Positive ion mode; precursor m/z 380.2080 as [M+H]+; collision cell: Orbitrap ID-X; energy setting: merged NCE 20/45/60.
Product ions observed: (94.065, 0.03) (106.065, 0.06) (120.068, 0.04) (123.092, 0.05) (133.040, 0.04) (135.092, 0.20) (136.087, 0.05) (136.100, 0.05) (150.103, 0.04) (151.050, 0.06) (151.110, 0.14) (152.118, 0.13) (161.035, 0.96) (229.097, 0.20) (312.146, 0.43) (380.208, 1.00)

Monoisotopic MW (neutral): 379.2008
Determine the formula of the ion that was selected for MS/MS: C21H26N5O2+
Which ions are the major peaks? 312.146 C16H18N5O2+; 229.097 C13H13N2O2+; 161.035 C8H5N2O2+; 151.110 C8H13N3+; 135.092 C8H11N2+
What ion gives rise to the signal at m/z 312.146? C16H18N5O2+
The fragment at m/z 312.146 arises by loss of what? C5H8
Which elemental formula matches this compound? C21H25N5O2
DBE: 12
Notes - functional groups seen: amide; benzene ring; pyridine; imidazole
Structure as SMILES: CN(C)c1cc(CNC(=O)c2ccc3c(c2)[nH]c(=O)n3C2CCCC2)ccn1
